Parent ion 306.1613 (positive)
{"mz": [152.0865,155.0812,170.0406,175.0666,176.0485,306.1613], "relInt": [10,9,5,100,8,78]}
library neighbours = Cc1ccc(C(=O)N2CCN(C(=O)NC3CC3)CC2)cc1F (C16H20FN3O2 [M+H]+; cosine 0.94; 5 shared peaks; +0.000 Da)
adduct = [M+H]+
neutral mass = 305.1540
formula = C16H20FN3O2
precursor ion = C16H21FN3O2+
fragments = 175.0666 C10H8FN2+
smiles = OCCC1COCCN1Cc1ccn(-c2cccc(F)c2)n1
instrument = Orbitrap ID-X
collision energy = 20% (normalized)
